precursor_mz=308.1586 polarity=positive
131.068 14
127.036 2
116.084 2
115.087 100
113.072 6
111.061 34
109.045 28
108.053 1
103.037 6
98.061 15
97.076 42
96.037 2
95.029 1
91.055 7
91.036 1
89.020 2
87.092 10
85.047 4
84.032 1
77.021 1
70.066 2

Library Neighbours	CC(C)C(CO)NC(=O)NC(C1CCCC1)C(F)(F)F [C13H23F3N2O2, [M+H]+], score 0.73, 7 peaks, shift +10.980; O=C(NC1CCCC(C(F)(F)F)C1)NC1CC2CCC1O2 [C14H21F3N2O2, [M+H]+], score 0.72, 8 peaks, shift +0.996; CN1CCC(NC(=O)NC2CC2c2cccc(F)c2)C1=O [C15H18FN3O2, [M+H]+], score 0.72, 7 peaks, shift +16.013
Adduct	[M+H]+
Formula	C13H20F3N3O2
Fragments	115.087 C5H11N2O+; 111.061 C7H8F+; 97.076 C5H9N2+
Diagnostic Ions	70.066 = pyrrolinium (proline/pyrrolidine immonium)
Rdbe	4
Smiles	CN1CCC(NC(=O)NC2CCCC(C(F)(F)F)C2)C1=O
Instrument	Bruker timsTOF Pro 2
Collision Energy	60 eV
Ccs	237.5
